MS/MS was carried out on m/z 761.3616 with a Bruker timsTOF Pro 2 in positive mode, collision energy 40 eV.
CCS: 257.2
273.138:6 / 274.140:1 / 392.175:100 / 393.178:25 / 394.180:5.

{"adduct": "[2M+Na]+", "formula": "C21H24FN3O2", "fragments": "392.175 C21H24FN3NaO2+", "rdbe": "11"}
